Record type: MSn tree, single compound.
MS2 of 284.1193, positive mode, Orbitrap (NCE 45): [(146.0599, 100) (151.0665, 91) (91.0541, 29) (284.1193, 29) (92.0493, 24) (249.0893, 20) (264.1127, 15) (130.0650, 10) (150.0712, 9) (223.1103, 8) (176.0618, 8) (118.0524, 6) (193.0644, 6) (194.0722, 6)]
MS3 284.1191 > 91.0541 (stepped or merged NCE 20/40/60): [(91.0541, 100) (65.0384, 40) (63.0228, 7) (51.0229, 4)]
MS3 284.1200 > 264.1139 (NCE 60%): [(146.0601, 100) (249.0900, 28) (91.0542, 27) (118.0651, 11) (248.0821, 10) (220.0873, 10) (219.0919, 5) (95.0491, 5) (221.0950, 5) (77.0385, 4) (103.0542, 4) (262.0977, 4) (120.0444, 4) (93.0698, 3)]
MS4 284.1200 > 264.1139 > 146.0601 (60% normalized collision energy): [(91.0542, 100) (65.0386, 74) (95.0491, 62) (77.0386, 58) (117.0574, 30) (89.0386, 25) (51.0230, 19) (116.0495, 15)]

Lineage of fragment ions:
C16H15FN3O+ -(C9H8FN3O)-> C7H7+
C16H15FN3O+ -(FH)-> C16H14N3O+
1. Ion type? [M+H]+
2. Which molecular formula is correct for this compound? C16H14FN3O
3. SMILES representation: c1(=O)c2cc(N)ccc2nc(CF)n1-c1ccccc1C
4. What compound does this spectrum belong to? afloqualone
